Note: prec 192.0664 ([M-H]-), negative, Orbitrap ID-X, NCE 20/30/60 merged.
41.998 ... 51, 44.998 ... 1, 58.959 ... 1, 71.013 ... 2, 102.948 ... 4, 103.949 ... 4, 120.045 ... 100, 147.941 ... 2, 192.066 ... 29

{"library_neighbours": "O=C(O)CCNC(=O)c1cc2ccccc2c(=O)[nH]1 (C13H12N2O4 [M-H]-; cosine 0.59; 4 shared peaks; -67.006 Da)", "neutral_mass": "193.0739", "formula": "C10H11NO3", "precursor_ion": "C10H10NO3-", "name": "Betamipron", "smiles": "O=C(O)CCNC(=O)c1ccccc1"}
